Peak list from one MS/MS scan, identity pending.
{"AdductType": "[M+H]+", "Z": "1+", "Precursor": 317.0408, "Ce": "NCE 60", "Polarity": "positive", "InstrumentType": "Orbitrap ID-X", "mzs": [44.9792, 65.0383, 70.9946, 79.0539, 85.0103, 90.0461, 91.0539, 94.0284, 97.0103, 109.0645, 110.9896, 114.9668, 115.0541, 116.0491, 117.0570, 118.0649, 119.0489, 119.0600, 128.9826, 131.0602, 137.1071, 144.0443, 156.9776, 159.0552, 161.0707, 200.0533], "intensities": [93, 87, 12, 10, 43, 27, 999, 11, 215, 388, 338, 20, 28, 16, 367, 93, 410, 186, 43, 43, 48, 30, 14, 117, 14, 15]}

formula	C15H12N2O2S2
smiles	Cc1cccc(-c2nnc(SCC(=O)c3cccs3)o2)c1
